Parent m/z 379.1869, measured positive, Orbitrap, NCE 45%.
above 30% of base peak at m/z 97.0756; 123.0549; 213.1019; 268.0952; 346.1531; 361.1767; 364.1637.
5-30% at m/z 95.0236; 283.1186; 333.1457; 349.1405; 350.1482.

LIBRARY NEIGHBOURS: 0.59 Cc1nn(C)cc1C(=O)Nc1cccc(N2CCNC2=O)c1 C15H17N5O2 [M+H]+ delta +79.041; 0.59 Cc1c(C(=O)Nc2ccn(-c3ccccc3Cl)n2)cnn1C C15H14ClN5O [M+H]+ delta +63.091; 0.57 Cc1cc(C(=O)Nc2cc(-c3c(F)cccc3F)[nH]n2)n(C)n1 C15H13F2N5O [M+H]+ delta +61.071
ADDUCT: [M+H]+
FORMULA: C20H22N6O2
FRAGMENTS: 346.1531 C19H18N6O+; 268.0952 C14H12N4O2+; 123.0549 C6H7N2O+
GROUPS: amide; methoxy; benzene ring; indole; pyrazole
SMILES: CCn1nccc1C(=O)Nc1cc(-c2cc3c(OC)cccc3n2CC)[nH]n1
